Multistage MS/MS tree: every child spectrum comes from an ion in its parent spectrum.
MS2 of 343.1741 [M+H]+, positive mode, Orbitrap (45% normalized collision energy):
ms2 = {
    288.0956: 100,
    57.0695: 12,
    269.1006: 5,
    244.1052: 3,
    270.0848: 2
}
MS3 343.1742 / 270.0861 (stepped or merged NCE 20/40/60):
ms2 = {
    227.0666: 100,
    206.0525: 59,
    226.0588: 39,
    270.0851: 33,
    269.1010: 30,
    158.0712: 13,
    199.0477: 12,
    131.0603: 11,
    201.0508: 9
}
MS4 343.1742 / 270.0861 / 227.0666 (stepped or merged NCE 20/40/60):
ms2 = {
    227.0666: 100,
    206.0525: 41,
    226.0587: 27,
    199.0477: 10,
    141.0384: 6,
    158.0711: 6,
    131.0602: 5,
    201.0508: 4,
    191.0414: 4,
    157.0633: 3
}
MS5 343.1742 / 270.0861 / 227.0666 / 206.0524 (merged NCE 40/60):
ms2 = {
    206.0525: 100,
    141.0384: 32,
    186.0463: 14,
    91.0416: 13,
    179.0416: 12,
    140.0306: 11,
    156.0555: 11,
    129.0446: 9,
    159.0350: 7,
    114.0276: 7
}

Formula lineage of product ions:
C16H22F3N4O+, minus C4H11N gives C12H11F3N3O+
FORMULA: C16H21F3N4O
SMILES: CC(C)CNC(=O)c1cc2nc(C(C)(C)C)cc(C(F)(F)F)n2n1
